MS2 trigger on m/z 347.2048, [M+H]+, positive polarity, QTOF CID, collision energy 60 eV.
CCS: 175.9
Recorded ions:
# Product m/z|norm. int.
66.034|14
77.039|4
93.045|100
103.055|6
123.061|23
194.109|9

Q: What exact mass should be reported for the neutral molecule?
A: 346.1969
Q: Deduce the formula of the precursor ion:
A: C19H25F2N4+
Q: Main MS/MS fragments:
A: 194.109 C10H13FN3+, 123.061 C8H8F+, 103.055 C8H7+, 93.045 C5H5N2+, 66.034 C4H4N+
Q: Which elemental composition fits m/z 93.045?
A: C5H5N2+
Q: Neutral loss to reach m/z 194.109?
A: C9H12FN
Q: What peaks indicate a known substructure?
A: 77.039 = phenyl
Q: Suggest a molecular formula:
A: C19H24F2N4
Q: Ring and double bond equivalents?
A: 9
Q: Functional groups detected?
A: tertiary amine, benzene ring, pyrrolidine, pyrimidine, aryl fluoride
Q: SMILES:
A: Cc1ccc(F)c(CN(C)CC2CC(F)CN2Cc2cncnc2)c1
